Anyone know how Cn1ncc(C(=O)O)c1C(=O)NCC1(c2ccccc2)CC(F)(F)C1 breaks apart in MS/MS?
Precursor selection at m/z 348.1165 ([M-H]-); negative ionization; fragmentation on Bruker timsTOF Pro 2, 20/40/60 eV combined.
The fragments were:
dominant, above 30% of base peak: m/z 348.1170 [C17H16F2N3O3-], 284.1208 [C16H15FN3O-], 264.1145 [C16H14N3O-], 182.0614 [C12H8NO-]
intermediate, 5-30%: m/z 236.1197 [C15H14N3-], 156.0820 [C11H10N-], 154.0664 [C11H8N-], 127.0556 [C10H7-]
